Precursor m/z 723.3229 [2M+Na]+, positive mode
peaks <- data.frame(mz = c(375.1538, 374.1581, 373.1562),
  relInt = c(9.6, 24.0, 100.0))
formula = C18H26N2O3S
rdbe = 7
instrument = Bruker timsTOF Pro 2
collision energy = 20/40/60 eV combined
ccs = 261.9
